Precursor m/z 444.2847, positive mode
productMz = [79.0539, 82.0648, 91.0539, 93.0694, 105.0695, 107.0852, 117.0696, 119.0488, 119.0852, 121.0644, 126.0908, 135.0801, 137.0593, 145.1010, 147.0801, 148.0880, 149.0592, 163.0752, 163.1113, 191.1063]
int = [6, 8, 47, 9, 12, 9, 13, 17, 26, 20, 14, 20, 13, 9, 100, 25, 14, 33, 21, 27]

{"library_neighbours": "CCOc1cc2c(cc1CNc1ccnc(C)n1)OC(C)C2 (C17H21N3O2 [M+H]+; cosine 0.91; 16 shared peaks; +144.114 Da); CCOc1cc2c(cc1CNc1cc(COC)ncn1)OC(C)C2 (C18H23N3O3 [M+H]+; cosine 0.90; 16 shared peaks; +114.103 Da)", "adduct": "[M+H]+", "candidate_formulas": "C16H36F3N9S (+1.7 ppm), C25H37N3O4 (-2.2 ppm), C18H42N3O7P (+3.1 ppm); 31 CHNOPSFCl formulas within 5 ppm", "formula": "C25H37N3O4", "fragments": "191.1063 C12H15O2+, 163.0752 C10H11O2+, 147.0801 C10H11O+, 119.0852 C9H11+, 91.0539 C7H7+", "smiles": "CCOc1cc2c(cc1CNC(=O)N1CCC(CC(=O)NC3CCCC3)CC1)OC(C)C2", "instrument": "Orbitrap ID-X", "collision_energy": "NCE 60"}
